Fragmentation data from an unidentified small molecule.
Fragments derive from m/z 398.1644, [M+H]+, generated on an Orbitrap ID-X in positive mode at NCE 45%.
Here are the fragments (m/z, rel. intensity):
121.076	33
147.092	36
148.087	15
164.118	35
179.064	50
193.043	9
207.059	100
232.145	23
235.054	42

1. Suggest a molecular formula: C20H23N5O2S
2. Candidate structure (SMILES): O=C(CCCN1C(=O)CSc2ncccc21)N1CCN(c2ccccn2)CC1
3. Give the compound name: 1-{4-OXO-4-[4-(PYRIDIN-2-YL)PIPERAZIN-1-YL]BUTYL}-1H,2H,3H-PYRIDO[2,3-B][1,4]THIAZIN-2-ONE
